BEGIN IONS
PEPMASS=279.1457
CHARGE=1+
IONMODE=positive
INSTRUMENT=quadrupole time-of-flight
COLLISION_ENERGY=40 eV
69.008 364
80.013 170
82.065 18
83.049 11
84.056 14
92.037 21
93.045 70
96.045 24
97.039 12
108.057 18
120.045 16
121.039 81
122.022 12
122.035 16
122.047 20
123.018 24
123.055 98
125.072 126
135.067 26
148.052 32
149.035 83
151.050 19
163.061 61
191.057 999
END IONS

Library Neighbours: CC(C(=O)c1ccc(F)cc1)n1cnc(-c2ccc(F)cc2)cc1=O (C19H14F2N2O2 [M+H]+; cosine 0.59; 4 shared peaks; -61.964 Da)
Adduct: [M+H]+
Candidate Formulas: C13H18N4O3 (+1.9 ppm), C10H19FN4O4 (-2.2 ppm), C11H20F2N4S (+2.7 ppm), C12H23ClN2O3 (-4.7 ppm), C8H19ClN8O (+5.0 ppm); 12 CHNOPSFCl formulas within 10 ppm
Formula: C13H18N4O3
Smiles: COCCn1nc(-c2nc(CC(C)C)no2)ccc1=O
